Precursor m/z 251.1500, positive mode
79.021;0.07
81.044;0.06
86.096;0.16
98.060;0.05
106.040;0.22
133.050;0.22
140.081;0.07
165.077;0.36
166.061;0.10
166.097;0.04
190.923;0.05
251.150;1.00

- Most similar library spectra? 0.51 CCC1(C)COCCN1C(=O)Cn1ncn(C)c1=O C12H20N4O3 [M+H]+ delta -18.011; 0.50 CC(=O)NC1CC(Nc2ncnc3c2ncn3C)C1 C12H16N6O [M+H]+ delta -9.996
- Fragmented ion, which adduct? [M+H-H2O]+
- State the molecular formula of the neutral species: C12H20N4O3
- Assigned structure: COCc1ccnc(NC(=O)NC(CO)C(C)C)n1
- Which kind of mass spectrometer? Orbitrap ID-X
- Collision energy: stepped or merged NCE 20/30/60
